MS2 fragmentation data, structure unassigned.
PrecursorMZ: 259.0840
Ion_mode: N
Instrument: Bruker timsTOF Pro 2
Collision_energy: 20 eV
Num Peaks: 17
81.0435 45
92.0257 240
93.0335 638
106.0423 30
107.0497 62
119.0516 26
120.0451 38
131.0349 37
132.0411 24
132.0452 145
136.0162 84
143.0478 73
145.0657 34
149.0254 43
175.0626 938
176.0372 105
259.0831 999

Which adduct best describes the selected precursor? [M-H]-
Elemental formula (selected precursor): C12H11N4O3-
Can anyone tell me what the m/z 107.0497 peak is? C7H7O-
Loss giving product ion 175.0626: C4H4O2
Formula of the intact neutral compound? C12H12N4O3
Report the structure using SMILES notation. C(=O)(O)c1cccc(OCc2nnnn2C2CC2)c1
